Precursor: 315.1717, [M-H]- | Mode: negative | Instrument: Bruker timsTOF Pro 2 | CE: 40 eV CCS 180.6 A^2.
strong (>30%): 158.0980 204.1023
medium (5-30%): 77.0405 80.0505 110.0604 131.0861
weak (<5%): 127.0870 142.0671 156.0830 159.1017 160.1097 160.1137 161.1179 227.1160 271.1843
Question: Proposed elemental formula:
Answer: C18H24N2O3
Question: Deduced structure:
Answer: CC1CC1CNC(=O)N1CCC(c2ccccc2C(=O)O)CC1
